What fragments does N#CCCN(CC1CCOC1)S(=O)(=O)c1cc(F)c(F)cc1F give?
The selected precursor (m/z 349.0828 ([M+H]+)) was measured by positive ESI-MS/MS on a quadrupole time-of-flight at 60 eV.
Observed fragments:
MZ	81.013	82.066	109.076	119.011	131.011	147.006	159.017	194.972
relative abundance	21	5	4	57	100	42	13	8
